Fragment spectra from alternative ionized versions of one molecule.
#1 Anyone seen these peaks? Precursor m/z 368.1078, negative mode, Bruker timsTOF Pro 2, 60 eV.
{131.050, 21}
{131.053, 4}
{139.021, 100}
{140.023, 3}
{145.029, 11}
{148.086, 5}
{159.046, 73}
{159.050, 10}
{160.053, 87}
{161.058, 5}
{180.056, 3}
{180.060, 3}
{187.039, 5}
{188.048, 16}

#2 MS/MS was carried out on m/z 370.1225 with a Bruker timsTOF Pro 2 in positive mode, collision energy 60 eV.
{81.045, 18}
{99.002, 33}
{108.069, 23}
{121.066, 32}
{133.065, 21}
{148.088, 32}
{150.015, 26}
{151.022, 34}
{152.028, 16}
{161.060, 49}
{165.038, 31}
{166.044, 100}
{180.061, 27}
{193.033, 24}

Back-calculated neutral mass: 369.1151 from 368.1078 as [M-H]-; 369.1152 from 370.1225 as [M+H]+.
1. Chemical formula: C19H19N3O3S
2. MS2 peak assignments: from the [M+H]+ precursor, 180.061 C8H10N3S+; 166.044 C7H8N3S+; 165.038 C9H9OS+; 161.060 C10H9O2+; 148.088 C8H10N3+
3. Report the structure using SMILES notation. Cc1c(O)ccc2c(CSc3nnc(C4CC4)n3C3CC3)cc(=O)oc12
